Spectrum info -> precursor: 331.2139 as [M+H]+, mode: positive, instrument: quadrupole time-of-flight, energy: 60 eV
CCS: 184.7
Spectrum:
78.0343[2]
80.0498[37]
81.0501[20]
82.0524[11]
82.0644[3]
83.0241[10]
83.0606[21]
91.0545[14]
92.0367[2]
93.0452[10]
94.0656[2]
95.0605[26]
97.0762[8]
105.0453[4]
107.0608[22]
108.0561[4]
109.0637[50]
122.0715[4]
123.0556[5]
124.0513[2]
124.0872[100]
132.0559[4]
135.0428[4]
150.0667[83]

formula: C18H26N4O2
smiles: c1ccccc1C(C)(C)CNC(=O)Nc1cc(CCOC)nn1C
